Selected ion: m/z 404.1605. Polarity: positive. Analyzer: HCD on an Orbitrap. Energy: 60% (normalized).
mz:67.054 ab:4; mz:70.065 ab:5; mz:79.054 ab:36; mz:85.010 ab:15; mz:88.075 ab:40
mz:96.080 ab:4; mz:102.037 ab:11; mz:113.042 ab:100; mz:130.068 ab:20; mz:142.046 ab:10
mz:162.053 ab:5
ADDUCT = [M+H]+
FORMULA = C18H24F3N3O2S
PRECURSOR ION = C18H25F3N3O2S+
SMILES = O1CCN(C2(CNC(=O)Nc3ccccc3C(F)(F)F)CCSCC2)CC1
